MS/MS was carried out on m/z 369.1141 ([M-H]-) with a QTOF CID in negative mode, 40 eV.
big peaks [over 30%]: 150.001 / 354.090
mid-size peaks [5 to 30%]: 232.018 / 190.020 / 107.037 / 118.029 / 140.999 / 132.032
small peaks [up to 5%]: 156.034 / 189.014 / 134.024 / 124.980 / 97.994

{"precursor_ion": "C17H17N6O2S-", "formula": "C17H18N6O2S", "rdbe": "12", "smiles": "COc1ccc(Nc2nc(C(=O)NC3CCCn4ncnc43)cs2)cc1", "name": "2-[(4-methoxyphenyl)amino]-N-{5H,6H,7H,8H-[1,2,4]triazolo[1,5-a]pyridin-8-yl}-1,3-thiazole-4-carboxamide"}
